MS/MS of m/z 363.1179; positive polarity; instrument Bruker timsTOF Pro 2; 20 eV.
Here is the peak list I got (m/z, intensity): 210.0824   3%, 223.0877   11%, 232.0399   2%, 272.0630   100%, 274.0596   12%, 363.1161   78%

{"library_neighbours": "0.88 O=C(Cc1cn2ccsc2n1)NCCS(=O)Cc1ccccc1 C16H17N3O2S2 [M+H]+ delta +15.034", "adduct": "[M+Na]+", "formula": "C16H24N2O2S2", "precursor_ion": "C16H24N2NaO2S2+", "fragments": "272.0630 C9H17N2NaO2S2+; 223.0877 C9H16N2NaOS+; 210.0824 C10H14N2OS+", "smiles": "CC1CN(C(=O)NCCS(=O)Cc2ccccc2)CC(C)S1"}
